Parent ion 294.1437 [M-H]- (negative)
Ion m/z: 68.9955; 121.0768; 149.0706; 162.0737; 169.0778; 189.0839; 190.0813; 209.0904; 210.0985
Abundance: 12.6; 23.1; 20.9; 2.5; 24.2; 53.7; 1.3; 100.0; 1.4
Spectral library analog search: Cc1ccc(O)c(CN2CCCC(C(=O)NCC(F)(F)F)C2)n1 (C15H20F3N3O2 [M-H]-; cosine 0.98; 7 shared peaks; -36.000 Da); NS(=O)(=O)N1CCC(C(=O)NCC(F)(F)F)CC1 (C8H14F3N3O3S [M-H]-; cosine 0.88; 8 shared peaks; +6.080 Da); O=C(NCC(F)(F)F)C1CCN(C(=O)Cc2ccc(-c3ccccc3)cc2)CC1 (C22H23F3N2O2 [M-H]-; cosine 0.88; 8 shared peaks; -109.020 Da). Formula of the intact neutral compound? C12H20F3N3O2. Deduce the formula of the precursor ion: C12H19F3N3O2-. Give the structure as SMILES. CC(C)NC(=O)N1CCCC(C(=O)NCC(F)(F)F)C1. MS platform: Bruker timsTOF Pro 2. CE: 40 eV. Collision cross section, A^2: 162.5.
